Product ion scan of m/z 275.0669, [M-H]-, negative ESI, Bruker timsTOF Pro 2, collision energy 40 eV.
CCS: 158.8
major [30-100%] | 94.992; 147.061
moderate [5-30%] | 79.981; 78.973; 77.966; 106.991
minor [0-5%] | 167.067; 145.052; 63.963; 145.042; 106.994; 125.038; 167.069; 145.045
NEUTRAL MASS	276.0744
PRECURSOR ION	C11H13F2N2O2S-
FRAGMENTS	147.061 C10H8F-, 94.992 H3N2O2S-, 79.981 H2NO2S-, 78.973 HNO2S-, 77.966 NO2S-
FORMULA	C11H14F2N2O2S
RDBE	5
GROUPS	sulfonamide; benzene ring; piperidine; aryl fluoride
SMILES	O=S(N)(=O)N1CCCC(c2cc(F)ccc2F)C1
